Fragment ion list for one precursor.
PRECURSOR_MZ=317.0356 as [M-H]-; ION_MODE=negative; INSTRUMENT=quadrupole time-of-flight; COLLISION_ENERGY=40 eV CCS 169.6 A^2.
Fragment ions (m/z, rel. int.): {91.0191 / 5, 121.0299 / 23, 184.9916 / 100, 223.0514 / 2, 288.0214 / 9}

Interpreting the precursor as [M-H]- gives M = 317.0356 + 1.0073, i.e. 318.0429 Da.
Mass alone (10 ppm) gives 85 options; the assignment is C13H10N4O4S, error +1.9 ppm, RDBE 11.
Candidate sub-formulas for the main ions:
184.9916 C7H5O4S-, loss of C6H4N4
121.0299 C7H5O2-, loss of C6H4N4O2S
91.0191 C6H3O-, loss of C7H6N4O3S
Formula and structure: C13H10N4O4S; c12ccc(NS(=O)(=O)c3ccc4c(c3)OCO4)cc1nn[nH]2
